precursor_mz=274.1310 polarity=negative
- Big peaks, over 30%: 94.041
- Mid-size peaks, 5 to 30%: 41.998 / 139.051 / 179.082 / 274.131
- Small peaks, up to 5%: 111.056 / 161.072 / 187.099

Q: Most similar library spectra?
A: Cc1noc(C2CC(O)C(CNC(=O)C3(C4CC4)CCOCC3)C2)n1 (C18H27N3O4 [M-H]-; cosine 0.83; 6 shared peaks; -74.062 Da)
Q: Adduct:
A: [M-H]-
Q: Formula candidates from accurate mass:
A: C13H17N5O2 (+0.2 ppm), C10H21ClF3N3 (+2.4 ppm), C8H18ClN9 (+3.3 ppm), C10H18FN5O3 (-4.0 ppm); 7 CHNOPSFCl formulas within 5 ppm
Q: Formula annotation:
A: C13H17N5O2
Q: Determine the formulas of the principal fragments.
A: 179.082 C9H11N2O2-; 161.072 C9H9N2O-; 139.051 C6H7N2O2-; 111.056 C5H7N2O-; 94.041 C4H4N3-
Q: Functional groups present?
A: alcohol
Q: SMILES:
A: Cc1noc(C2CC(O)C(CNc3cnccn3)C2)n1
Q: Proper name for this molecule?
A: (1R,2R,4S)-4-(3-methyl-1,2,4-oxadiazol-5-yl)-2-{[(pyrazin-2-yl)amino]methyl}cyclopentan-1-ol
Q: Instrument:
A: Orbitrap ID-X
Q: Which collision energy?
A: 30% (normalized)
